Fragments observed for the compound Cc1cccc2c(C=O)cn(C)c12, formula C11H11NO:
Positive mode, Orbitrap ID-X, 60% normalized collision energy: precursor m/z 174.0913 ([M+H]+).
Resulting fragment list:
- s > 30 %: 105.0701, 130.0656, 131.0734
- m 5–30 %: 79.0544, 103.0545, 144.0813, 145.0891, 146.0970
- w ≤ 5 %: 95.0494
